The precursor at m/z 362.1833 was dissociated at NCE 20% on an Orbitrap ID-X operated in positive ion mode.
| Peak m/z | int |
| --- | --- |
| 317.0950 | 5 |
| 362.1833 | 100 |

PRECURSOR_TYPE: [M+Na]+. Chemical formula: C20H25N3O2. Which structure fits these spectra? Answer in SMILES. c1(C2CCN(C(=O)C(CC)c3ccccc3)CC2)nnc(C2CC2)o1.
